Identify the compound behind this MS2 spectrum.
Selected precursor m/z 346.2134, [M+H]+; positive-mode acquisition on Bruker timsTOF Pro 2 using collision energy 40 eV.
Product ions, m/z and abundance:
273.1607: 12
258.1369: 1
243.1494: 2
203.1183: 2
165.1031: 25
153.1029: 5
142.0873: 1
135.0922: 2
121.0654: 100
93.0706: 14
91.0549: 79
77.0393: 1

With [M+H]+ as the ion type, we get M = 346.2134 - 1.0073 = 345.2061.
Note: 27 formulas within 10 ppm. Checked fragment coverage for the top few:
C19H27N3O3 +2.6 ppm, 100%
C13H28N7O2P +5.5 ppm, 99%
C12H24FN9O2 +7.0 ppm, 99%
Fragment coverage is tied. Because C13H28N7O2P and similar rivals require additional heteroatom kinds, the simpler C19H27N3O3 is chosen (+2.6 ppm; RDBE 8).
Main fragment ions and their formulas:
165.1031 C9H13N2O+, loss of C10H15NO2
153.1029 C8H13N2O+, loss of C11H15NO2
121.0654 C8H9O+, loss of C11H19N3O2
93.0706 C7H9+, loss of C12H19N3O3
91.0549 C7H7+, loss of C12H21N3O3; benzyl/tropylium
Portions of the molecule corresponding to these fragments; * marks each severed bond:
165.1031 *CC1CCOC1c1nccn1C
153.1029 *C1CCOC1c1nccn1C
121.0654 *Cc1ccccc1OC
93.0706 *Cc1ccccc1*
Spectrum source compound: c1ccc(CN(CCO)CC2CCOC2c2nccn2C)c(OC)c1, C19H27N3O3.
